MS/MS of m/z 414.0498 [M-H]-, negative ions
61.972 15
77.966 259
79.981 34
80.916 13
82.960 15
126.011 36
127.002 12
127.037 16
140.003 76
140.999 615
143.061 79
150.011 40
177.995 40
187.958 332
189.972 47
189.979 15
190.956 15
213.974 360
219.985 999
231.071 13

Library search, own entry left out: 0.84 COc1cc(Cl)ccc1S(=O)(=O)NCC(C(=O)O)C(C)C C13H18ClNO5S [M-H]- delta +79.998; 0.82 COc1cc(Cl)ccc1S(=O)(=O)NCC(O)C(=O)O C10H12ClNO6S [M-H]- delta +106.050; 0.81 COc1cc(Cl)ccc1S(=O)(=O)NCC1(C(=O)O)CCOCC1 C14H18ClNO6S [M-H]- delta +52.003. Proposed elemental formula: C17H16ClF2N3O3S. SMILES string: COc1cc(Cl)ccc1S(=O)(=O)NC(C)c1nc2ccccc2n1C(F)F. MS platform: Bruker timsTOF Pro 2. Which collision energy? 60 eV. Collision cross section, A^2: 187.4.
